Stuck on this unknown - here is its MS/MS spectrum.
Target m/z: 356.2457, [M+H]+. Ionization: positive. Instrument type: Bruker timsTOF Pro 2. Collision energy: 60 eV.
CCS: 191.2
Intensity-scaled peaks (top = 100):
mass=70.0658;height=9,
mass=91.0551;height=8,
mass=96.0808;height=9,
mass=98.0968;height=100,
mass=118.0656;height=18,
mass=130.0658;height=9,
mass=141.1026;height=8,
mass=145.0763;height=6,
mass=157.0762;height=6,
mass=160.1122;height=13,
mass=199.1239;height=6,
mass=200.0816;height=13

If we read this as [M+H]+, the neutral should be 356.2457 - 1.0073 = 355.2384 Da.
Formula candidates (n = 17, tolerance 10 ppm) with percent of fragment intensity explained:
C17H30FN5O2 +0.2 ppm, 88%
C18H34N3O2P -1.2 ppm, 81%
C20H29N5O +3.4 ppm, 100%
C17H33N5OS -6.1 ppm, 81%
We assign C20H29N5O, which fits the MS/MS peaks best (+3.4 ppm; RDBE = 9).
Sub-formulas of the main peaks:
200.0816 C11H10N3O+, loss of C9H20N2
98.0968 C6H12N+, loss of C14H18N4O
96.0808 C6H10N+, loss of C14H20N4O
91.0551 C7H7+, loss of C13H23N5O
70.0658 C4H8N+, loss of C16H22N4O
Formula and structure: C20H29N5O; Cc1ccccc1-n1ncc(NC(=O)NC2CCN(C)CC2)c1C(C)C
